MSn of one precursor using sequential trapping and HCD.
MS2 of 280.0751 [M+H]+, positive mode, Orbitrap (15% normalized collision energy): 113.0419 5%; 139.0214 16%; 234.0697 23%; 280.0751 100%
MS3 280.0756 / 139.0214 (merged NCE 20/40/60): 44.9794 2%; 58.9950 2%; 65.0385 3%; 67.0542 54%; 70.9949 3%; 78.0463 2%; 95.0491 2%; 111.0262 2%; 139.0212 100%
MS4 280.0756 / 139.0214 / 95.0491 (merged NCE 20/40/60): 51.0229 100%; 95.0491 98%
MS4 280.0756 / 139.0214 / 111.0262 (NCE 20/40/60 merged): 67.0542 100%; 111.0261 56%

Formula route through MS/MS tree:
C12H14N3O3S+, minus C5H7N3O2 gives C7H7OS+, minus CS gives C6H7O+
C12H14N3O3S+, minus C5H7N3O2 gives C7H7OS+, minus CO gives C6H7S+
1. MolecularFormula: C12H13N3O3S
2. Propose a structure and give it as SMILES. Cc1cc(C(=O)Nc2cnn(CC(=O)O)c2)sc1C
